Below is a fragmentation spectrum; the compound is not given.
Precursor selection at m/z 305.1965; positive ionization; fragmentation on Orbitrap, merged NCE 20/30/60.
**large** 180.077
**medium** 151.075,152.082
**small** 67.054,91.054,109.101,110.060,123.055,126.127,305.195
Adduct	[M+H]+
Formula	C16H24N4O2
Smiles	N(CCC1=CCCCC1)C(=O)Cn1c(N)nc(CC)cc1=O
